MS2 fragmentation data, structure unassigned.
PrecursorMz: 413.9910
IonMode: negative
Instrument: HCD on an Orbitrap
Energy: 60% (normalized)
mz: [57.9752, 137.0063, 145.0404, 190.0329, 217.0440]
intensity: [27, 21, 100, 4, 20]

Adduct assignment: [M-H]-. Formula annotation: C18H14BrN3O2S. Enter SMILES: O=C(Cc1csc(NC(=O)c2ccccc2)n1)Nc1cccc(Br)c1.
